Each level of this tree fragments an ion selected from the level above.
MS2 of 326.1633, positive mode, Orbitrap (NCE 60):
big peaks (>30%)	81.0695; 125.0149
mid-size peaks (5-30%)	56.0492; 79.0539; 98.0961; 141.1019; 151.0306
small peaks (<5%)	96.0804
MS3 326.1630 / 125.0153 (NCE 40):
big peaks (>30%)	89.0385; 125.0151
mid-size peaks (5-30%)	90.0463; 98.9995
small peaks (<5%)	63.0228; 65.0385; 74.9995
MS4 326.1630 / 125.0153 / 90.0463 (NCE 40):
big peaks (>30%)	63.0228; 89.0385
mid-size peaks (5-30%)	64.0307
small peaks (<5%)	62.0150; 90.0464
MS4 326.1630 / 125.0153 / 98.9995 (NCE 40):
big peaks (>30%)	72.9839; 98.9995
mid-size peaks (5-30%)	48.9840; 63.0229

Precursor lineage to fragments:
C16H25ClN3O2+, minus C9H19N3O2 gives C7H6Cl+, minus Cl gives C7H6+
C16H25ClN3O2+, minus C9H19N3O2 gives C7H6Cl+, minus C2H2 gives C5H4Cl+
Precursor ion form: [M+H]+
Which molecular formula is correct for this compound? C16H24ClN3O2
Report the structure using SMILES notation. C(NC(=O)NCC1CCCC1N)C(CO)c1ccc(Cl)cc1
